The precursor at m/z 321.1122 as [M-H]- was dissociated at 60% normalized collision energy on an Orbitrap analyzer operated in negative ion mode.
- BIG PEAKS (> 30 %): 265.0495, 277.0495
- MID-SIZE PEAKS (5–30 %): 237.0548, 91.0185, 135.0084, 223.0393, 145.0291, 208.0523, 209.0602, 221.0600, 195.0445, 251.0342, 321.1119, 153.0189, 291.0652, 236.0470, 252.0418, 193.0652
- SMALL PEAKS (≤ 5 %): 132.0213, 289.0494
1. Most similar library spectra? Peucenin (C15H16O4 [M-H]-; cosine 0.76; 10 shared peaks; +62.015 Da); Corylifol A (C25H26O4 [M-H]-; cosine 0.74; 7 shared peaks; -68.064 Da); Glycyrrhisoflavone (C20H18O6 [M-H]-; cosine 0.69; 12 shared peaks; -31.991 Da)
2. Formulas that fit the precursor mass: C13H20F6S (+1.5 ppm), C13H15FN6O3 (+1.6 ppm), C20H18O4 (-3.2 ppm); 30 CHNOPSFCl formulas within 5 ppm
3. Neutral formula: C20H18O4
4. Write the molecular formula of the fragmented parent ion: C20H17O4-
5. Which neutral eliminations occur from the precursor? C4H8 (butene) to 265.0495
6. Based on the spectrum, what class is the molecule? Isoflavonoids / Isoflav-2-enes
7. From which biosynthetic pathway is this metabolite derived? Shikimates and Phenylpropanoids > Isoflavonoids > Isoflavones
8. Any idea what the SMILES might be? CC(C)=CCc1cc(-c2coc3cc(O)ccc3c2=O)ccc1O
9. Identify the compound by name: Neobavaisoflavone
